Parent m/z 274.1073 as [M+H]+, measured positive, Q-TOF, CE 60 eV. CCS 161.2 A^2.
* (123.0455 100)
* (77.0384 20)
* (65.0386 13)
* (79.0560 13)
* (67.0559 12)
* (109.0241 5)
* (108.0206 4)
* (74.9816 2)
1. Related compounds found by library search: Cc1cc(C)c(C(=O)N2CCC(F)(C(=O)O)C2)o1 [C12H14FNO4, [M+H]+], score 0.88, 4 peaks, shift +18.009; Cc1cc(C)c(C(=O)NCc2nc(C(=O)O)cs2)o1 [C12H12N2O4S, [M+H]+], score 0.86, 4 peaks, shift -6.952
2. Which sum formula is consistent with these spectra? C15H15NO4
3. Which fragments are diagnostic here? 77.0384 = phenyl
4. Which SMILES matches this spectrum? CCc1ccc(C(=O)NC(C(=O)O)c2ccccc2)o1
5. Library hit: (2S)-2-[(5-ethylfuran-2-yl)formamido]-2-phenylacetic acid
